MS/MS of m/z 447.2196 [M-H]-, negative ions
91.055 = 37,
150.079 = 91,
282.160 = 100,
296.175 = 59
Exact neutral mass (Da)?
448.2275
From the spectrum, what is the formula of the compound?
C26H29FN4O2
Connectivity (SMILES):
c1(C(C)C)nc2c(c(=O)n1CC(=O)NCc1ccc(F)cc1)CCN(Cc1ccccc1)C2
MS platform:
Orbitrap ID-X
Collision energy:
NCE 60
